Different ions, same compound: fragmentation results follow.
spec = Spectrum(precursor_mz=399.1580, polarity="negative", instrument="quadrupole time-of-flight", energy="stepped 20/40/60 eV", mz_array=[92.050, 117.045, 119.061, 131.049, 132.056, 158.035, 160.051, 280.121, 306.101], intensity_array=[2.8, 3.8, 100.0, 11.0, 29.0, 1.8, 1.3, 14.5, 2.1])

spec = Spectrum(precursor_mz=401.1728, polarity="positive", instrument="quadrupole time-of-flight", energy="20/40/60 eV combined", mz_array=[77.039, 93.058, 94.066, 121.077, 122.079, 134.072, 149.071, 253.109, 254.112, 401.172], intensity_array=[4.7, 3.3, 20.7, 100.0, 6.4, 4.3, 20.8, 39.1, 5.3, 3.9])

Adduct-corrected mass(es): 400.1653 from 399.1580 as [M-H]-; 400.1655 from 401.1728 as [M+H]+.
Formula	C22H20N6O2
Fragments	from the [M-H]- precursor, 280.121 C15H14N5O-, 132.056 C7H6N3-, 119.061 C7H7N2-, 117.045 C7H5N2-
Smiles	O=C(Nc1ccccc1)Nc1ccc(-c2noc(C3CCc4cn[nH]c4C3)n2)cc1
